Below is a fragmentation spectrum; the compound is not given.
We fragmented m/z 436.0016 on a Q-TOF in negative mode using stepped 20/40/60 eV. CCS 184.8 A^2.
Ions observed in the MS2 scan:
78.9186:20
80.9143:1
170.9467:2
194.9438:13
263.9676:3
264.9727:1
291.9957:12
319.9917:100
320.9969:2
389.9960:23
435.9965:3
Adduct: [M+HCOO]-
Formula: C15H13BrF3NO3
Smiles: O=C(c1cc2cc(Br)ccc2o1)N1CCCC1C(O)C(F)(F)F
